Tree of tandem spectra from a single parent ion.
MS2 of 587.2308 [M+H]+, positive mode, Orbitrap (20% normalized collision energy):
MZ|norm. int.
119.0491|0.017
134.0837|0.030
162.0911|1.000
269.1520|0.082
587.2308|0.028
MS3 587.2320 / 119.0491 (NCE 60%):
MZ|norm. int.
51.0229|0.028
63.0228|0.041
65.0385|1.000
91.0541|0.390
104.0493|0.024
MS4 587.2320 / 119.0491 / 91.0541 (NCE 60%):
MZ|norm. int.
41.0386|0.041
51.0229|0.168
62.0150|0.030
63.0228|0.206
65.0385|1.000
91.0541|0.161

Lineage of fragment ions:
C32H35N4O5S+, minus C24H28N4O4S gives C8H7O+, minus CO gives C7H7+
1. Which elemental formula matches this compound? C32H34N4O5S
2. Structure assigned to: Orexin 2 Receptor Agonist
3. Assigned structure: COc1ccc(-c2cccc(C(=O)N(C)C)c2)cc1S(=O)(=O)Nc1cccc(NCCNC(=O)c2cccc(C)c2)c1
